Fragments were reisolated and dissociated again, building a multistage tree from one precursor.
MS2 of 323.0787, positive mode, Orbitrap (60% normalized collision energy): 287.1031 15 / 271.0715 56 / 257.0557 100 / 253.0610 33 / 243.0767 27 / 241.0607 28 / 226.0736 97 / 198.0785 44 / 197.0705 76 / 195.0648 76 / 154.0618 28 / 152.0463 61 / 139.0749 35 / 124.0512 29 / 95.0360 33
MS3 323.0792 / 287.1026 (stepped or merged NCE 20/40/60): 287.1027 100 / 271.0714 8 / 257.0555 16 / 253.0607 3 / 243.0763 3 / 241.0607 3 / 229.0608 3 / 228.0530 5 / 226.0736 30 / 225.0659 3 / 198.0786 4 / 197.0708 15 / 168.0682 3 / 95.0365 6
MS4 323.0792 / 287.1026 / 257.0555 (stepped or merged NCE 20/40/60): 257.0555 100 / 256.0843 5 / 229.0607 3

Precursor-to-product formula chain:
C15H16ClN2O4+, minus ClH gives C15H15N2O4+, minus C2H6 gives C13H9N2O4+
Determine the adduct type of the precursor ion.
[M+H]+
Give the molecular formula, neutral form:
C15H15ClN2O4
Assigned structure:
COc1cc(C(=O)Nc2cccc(Cl)n2)cc(OC)c1OC
